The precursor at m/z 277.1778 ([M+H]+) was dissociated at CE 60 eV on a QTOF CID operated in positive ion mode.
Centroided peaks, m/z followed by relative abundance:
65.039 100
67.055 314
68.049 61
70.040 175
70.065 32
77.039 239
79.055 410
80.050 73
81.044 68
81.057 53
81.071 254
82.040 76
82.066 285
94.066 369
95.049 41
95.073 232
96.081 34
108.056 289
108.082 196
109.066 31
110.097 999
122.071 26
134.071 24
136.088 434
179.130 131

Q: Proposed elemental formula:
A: C13H20N6O
Q: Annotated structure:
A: CCc1noc(CN2CCCC(Cn3cncn3)C2)n1
